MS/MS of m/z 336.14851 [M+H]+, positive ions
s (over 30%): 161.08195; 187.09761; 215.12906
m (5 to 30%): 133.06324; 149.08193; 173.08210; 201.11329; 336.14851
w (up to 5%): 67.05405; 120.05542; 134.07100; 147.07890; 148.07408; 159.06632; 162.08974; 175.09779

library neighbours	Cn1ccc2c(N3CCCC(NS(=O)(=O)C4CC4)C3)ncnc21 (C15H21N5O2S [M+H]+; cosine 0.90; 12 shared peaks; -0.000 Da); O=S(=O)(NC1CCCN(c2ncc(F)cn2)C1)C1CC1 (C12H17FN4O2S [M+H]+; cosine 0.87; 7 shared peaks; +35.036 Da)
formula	C15H21N5O2S
smiles	Cn1c(N2CCCC(NS(=O)(=O)C3CC3)C2)nc2cccnc21
instrument	Orbitrap ID-X
collision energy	NCE 60
